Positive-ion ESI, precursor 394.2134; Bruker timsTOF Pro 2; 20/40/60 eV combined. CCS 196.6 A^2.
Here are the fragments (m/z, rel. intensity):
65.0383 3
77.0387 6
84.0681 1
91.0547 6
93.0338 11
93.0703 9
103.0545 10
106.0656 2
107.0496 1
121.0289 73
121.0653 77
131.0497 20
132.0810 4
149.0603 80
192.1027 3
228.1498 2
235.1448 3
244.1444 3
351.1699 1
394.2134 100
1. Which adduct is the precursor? [M+H]+
2. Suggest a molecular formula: C23H27N3O3
3. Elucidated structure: C1CN(C(=O)c2ccccc2OCC)CCN1C1CCc2ccccc2NC1=O
4. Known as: 3-[4-(2-ethoxybenzoyl)piperazin-1-yl]-2,3,4,5-tetrahydro-1H-1-benzazepin-2-one
